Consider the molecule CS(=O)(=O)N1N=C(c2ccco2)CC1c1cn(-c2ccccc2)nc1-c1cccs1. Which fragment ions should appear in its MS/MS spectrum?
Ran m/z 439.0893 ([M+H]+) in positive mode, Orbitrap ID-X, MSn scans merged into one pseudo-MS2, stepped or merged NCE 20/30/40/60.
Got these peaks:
TALL, >30%	299.1181,331.0899 [C20H15N2OS+],360.1034 [C20H16N4OS+],439.0883 [C21H19N4O3S2+]
MEDIUM, 5-30%	77.0385 [C6H5+],81.0333,91.0541,95.0490,104.0494 [C7H6N+],167.0729,196.0756,227.0637 [C13H11N2S+],238.0321,239.0400,254.0964,269.1074,271.1230,283.0994,297.1024,303.0952
